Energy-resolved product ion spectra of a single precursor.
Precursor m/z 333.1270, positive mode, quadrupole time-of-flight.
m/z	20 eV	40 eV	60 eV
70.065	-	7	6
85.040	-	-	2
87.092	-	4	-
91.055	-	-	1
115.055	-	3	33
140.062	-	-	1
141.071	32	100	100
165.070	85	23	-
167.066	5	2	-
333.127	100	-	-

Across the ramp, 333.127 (C17H21N2O3S+) is the base peak at the low end and 141.071 (C11H9+) at the high end.
{"adduct": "[M+H]+", "formula": "C17H20N2O3S", "smiles": "CS(=O)(=O)NC1CCN(C(=O)Cc2cccc3ccccc23)C1"}
